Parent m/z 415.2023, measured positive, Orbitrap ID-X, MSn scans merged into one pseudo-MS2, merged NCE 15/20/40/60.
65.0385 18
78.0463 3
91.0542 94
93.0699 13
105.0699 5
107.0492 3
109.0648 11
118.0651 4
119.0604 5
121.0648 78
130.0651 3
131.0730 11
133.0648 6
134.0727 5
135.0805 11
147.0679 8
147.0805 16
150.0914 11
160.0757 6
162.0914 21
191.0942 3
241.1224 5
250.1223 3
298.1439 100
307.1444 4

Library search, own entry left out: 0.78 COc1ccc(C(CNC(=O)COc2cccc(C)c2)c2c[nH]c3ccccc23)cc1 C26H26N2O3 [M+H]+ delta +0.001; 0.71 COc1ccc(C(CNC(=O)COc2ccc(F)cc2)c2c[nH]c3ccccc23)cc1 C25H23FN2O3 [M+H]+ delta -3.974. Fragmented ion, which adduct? [M+H]+. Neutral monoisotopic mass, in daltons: 414.1943. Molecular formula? C26H26N2O3. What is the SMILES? COc1ccc(C(CNC(=O)COc2ccccc2C)c2c[nH]c3ccccc23)cc1.
